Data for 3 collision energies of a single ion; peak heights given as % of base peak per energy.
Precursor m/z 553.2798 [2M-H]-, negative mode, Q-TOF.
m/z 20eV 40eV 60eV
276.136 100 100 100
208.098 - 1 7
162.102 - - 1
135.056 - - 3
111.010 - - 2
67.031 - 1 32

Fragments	276.136 C14H18N3O3-, 67.031 C3H3N2-
Formula	C14H19N3O3
Smiles	CC1CCN(C(=O)C2CC2C(=O)O)CC1n1ccnc1
Name	2-[3-(1H-imidazol-1-yl)-4-methylpiperidine-1-carbonyl]cyclopropane-1-carboxylic acid
